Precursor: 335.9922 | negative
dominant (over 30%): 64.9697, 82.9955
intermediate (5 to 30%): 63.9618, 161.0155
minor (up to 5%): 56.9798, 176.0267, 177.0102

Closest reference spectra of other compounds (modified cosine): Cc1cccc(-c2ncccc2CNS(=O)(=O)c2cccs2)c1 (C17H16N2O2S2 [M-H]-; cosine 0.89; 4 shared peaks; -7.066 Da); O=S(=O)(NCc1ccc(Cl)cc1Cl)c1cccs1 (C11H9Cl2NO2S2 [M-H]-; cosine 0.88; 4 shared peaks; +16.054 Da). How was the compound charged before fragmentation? [M-H]-. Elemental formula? C15H12ClNO2S2. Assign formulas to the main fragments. 82.9955 C4H3S-; 64.9697 HO2S-; 63.9618 O2S-. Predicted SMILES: O=S(=O)(NCc1cccs1)c1ccc(Cl)c2ccccc12. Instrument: Orbitrap ID-X. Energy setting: NCE 60%.
